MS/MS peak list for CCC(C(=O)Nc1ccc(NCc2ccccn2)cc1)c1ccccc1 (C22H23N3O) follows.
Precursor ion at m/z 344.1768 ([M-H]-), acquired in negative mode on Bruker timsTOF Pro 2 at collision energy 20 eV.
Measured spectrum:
133.0397 = 13.6 C7H5N2O-
224.0825 = 74.5 C13H10N3O-
252.1269 = 42.0 C16H16N2O-
344.1759 = 100.0 C22H22N3O-
CCS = 196.8
